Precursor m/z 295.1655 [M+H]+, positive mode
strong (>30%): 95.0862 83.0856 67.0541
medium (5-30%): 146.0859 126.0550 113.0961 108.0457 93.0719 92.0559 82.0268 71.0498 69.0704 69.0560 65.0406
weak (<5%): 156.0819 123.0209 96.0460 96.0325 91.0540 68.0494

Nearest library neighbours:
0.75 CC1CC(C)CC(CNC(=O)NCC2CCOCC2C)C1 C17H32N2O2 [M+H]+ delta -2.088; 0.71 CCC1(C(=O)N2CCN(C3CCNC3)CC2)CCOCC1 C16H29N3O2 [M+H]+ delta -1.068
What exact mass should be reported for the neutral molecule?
294.1580
Which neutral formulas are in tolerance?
C15H22N2O4 (+0.9 ppm), C16H18N6 (-3.6 ppm), C15H25ClF2O (+6.9 ppm), C13H19FN6O (-7.5 ppm); 21 CHNOPSFCl formulas within 10 ppm
Which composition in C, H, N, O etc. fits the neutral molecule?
C15H22N2O4
Which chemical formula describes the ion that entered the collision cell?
C15H23N2O4+
Fragment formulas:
126.0550 C6H8NO2+; 108.0457 C6H6NO+; 95.0862 C7H11+; 93.0719 C7H9+; 83.0856 C6H11+; 71.0498 C4H7O+; 69.0704 C5H9+; 67.0541 C5H7+
Structure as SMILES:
CC(C)C1CCOC1C(=O)N1CC(c2cc(CO)on2)C1
Instrument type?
Bruker timsTOF Pro 2
Energy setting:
60 eV
CCS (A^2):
168.0
